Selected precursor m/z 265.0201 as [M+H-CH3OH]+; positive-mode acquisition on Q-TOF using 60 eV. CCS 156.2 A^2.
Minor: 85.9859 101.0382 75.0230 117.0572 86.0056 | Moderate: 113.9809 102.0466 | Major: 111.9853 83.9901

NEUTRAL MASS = 296.0386
PRECURSOR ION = C12H10ClN2OS+
FRAGMENTS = 111.9853 C4H2NOS+, 102.0466 C8H6+, 101.0382 C8H5+, 83.9901 C3H2NS+
FORMULA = C13H13ClN2O2S
RDBE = 8
GROUPS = amide, methoxy, benzene ring, thiazole, aryl chloride
SMILES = c1(Cl)ccc(C(CNC(=O)c2cscn2)OC)cc1
